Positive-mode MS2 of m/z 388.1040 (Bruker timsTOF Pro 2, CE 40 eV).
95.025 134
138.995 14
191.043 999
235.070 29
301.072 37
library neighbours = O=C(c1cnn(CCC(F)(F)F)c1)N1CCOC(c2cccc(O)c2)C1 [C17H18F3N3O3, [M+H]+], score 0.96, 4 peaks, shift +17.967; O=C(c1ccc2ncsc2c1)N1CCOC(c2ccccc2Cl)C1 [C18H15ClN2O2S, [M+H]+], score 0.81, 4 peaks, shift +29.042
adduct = [M+H]+
formula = C17H17ClF3N3O2
groups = amide; benzene ring; morpholine; pyrazole; trifluoromethyl; aryl chloride
smiles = O=C(c1cnn(CCC(F)(F)F)c1)N1CCOC(c2ccccc2Cl)C1
